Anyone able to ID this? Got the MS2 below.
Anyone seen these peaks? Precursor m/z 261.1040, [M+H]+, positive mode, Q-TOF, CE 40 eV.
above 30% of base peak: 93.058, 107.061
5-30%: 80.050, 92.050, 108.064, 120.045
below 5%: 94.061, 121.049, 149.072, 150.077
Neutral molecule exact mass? 260.0961
Which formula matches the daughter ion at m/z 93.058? C6H7N+
What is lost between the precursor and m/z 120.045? C7H8FNO
Molecular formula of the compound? C14H13FN2O2
Rings/DBs: 9
Best-matching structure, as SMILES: O=C(COc1ccc(F)cc1)NCc1cccnc1
